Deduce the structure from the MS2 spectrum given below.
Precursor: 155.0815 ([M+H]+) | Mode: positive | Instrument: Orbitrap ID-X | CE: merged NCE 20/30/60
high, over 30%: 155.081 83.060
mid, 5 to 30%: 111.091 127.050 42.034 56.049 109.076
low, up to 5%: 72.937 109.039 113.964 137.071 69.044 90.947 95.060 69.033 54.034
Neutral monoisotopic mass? 154.0742. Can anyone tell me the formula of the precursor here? C7H11N2O2+. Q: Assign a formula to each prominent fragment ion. 127.050 C5H7N2O2+, 111.091 C6H11N2+, 109.076 C6H9N2+, 109.039 C5H5N2O+, 83.060 C4H7N2+. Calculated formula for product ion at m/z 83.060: C4H7N2+. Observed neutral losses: C2H4 (ethylene) to 127.050, CO2 (carbon dioxide) to 111.091, CH2O2 (formic acid (or H2O + CO)) to 109.076. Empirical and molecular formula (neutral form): C7H10N2O2. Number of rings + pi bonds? 4. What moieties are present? carboxylic acid; pyrazole. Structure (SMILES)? CCn1ncc(C(=O)O)c1C.
